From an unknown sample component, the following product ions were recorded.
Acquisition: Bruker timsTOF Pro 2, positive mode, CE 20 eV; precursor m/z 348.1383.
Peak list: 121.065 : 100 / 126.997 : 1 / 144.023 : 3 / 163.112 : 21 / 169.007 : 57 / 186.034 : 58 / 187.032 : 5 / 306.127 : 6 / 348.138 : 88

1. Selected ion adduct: [M+H]+
2. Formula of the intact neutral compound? C17H21N3O3S
3. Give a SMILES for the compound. COc1ccc(CCC(C)NC(=O)c2csc(NC(C)=O)n2)cc1
4. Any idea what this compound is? 2-acetamido-N-[4-(4-methoxyphenyl)butan-2-yl]-1,3-thiazole-4-carboxamide
